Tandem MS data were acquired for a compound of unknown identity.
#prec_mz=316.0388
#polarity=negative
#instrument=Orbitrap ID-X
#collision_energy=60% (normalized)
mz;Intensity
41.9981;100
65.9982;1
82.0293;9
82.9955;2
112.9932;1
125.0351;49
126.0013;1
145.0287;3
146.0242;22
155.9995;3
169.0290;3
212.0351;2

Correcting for [M-H]-, the parent compound comes out at 316.0388 + 1.0073 = 317.0461 Da.
Mass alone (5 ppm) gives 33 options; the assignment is C14H11N3O4S, error -3.0 ppm, RDBE 11.
Main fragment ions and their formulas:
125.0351 C5H5N2O2-, loss of C9H5NO2S
41.9981 CNO-, loss of C13H10N2O3S; cyanate
The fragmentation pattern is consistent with O=C1c2ccccc2C(=O)N1CSCc1cc(=O)[nH]c(=O)[nH]1, formula C14H11N3O4S.
